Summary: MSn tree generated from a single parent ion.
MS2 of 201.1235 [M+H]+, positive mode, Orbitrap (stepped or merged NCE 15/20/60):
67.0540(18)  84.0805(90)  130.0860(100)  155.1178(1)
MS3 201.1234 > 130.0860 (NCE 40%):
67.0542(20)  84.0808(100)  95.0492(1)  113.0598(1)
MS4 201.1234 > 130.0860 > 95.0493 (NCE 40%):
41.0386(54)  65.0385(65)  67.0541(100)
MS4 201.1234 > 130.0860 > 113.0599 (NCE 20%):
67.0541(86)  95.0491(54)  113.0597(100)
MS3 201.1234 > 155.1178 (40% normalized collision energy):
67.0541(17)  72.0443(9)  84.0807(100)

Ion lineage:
C9H17N2O3+ -(C3H5NO)-> C6H12NO2+ -(H5NO)-> C6H7O+
C9H17N2O3+ -(C3H5NO)-> C6H12NO2+ -(H3N)-> C6H9O2+
C9H17N2O3+ -(CH2O2)-> C8H15N2O+
{"formula": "C9H16N2O3", "smiles": "C(=O)(NCC)NC1(C(=O)O)CCCC1"}
